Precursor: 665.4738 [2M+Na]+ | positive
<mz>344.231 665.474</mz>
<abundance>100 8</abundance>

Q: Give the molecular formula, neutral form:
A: C18H31N3O2
Q: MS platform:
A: Bruker timsTOF Pro 2
Q: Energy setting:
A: 20 eV
Q: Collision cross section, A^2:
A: 283.2
